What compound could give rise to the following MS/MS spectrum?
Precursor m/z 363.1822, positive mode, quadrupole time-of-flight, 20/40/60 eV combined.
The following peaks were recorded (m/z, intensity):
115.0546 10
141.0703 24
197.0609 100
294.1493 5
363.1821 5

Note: [M+H]+ assumed; M = 363.1822 - 1.0073 = 362.1749 Da.
Candidates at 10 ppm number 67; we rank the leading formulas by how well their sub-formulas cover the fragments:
C14H22N10S -0.1 ppm, 100%
C18H23FN4O3 -1.4 ppm, 100%
C21H22N4O2 +1.8 ppm, 100%
C16H23ClN8 +4.2 ppm, 100%
C14H19FN10O +6.0 ppm, 100%
Fragments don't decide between C21H22N4O2 and C14H22N10S here. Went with C21H22N4O2 (+1.8 ppm, RDBE 13).
Diagnostic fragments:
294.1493 C19H20NO2+, loss of C2H3N3
197.0609 C13H9O2+, loss of C8H14N4
141.0703 C11H9+, loss of C10H14N4O2
Annotated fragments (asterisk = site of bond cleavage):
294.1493 *CC1CCCN(C(=O)c2ccc(Oc3ccccc3)cc2)C1
197.0609 *C(=O)c1ccc(Oc2ccccc2)cc1
Record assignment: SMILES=O=C(c1ccc(Oc2ccccc2)cc1)N1CCCC(Cn2ccnn2)C1; formula=C21H22N4O2
